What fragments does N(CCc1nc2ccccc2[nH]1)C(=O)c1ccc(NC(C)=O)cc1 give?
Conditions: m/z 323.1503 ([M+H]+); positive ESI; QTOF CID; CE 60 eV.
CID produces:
65.0395   6; 92.0500   79 = C6H6N+; 93.0340   2; 119.0609   5 = C7H7N2+; 120.0449   100 = C7H6NO+; 121.0289   5; 133.0766   3 = C8H9N2+; 145.0767   78 = C9H9N2+
